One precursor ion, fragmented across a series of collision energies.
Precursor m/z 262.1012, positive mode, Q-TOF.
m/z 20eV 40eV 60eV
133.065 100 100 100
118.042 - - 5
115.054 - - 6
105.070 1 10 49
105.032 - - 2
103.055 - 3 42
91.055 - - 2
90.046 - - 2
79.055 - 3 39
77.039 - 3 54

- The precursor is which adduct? [M+H]+
- Peak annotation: 133.065 C9H9O+; 105.070 C8H9+; 103.055 C8H7+; 79.055 C6H7+; 77.039 C6H5+
- What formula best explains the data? C13H15N3OS
- Proposed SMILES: CCc1nnc(NCc2ccc3c(c2)CCO3)s1
